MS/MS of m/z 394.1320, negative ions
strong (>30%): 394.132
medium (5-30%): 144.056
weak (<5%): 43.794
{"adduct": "[M-H]-", "formula": "C20H18FN5O3", "precursor_ion": "C20H17FN5O3-", "fragments": "144.056 C8H6N3-", "groups": "amide, methoxy, benzene ring, pyridine, pyrazole, aryl fluoride", "smiles": "COc1ccc(C2=NOC(CNC(=O)c3cn[nH]c3-c3ccncc3)C2)cc1F", "instrument": "Orbitrap ID-X", "collision_energy": "20% (normalized)"}
